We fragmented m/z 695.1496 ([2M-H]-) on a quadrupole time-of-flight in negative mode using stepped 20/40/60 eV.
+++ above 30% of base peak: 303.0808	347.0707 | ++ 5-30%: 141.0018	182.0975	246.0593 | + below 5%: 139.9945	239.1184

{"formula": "C16H16N2O5S", "fragments": "347.0707 C16H15N2O5S-; 303.0808 C15H15N2O3S-; 246.0593 C13H12NO2S-; 141.0018 C6H5O2S-", "rdbe": "10", "groups": "carboxylic acid; amide; aniline nitrogen; sulfonamide; benzene ring", "smiles": "CNC(=O)c1ccc(S(=O)(=O)Nc2cccc(CC(=O)O)c2)cc1"}
